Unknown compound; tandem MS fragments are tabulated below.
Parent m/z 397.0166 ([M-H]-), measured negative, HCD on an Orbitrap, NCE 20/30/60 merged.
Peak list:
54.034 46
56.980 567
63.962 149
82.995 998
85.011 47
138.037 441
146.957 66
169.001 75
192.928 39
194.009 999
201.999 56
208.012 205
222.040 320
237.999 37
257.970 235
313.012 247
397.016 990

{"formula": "C16H18N2O2S4", "name": "5-(4-ETHYL-1,3-THIAZOL-2-YL)-N-[1-(THIOPHEN-2-YL)PROPYL]THIOPHENE-2-SULFONAMIDE", "smiles": "CCc1csc(-c2ccc(S(=O)(=O)NC(CC)c3cccs3)s2)n1"}
